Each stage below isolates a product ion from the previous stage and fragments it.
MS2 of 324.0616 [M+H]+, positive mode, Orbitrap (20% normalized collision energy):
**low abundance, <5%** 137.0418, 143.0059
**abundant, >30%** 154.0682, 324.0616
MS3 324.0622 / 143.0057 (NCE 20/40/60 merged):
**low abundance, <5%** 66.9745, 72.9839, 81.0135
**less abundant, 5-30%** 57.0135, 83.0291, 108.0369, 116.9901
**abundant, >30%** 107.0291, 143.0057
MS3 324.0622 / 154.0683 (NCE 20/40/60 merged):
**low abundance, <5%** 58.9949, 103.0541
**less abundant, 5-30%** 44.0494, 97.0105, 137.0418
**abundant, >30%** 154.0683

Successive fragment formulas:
C16H16ClFNOS+, minus C9H11NOS gives C7H5ClF+
C16H16ClFNOS+, minus C8H4ClFO gives C8H12NS+
formula: C16H15ClFNOS
smiles: O=C(Cc1c(F)cccc1Cl)N1CCC(c2ccsc2)C1
